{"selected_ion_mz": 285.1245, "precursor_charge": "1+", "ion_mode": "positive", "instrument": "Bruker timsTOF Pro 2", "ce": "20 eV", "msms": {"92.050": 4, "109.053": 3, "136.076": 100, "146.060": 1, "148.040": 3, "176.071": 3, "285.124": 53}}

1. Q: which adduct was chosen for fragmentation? [M+H]+
2. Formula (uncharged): C16H16N2O3
3. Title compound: 3-methoxy-4-[2-(3-methyl-2-oxo-1,2-dihydropyridin-1-yl)ethoxy]benzonitrile
4. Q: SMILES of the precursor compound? COc1cc(C#N)ccc1OCCn1cccc(C)c1=O
